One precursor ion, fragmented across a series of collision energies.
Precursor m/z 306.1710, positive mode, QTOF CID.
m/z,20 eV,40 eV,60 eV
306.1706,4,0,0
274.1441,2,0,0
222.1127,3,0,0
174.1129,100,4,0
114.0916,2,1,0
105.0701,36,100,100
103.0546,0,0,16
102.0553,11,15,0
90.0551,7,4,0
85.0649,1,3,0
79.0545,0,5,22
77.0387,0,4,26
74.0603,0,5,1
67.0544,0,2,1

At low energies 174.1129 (C8H16NO3+) dominates the spectrum; 105.0701 (C8H9+) does so at high energies.
Ion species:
[M+H]+
Candidate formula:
C17H23NO4
What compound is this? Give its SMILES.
COC(=O)CN(C(=O)Cc1ccccc1C)C1CCOCC1
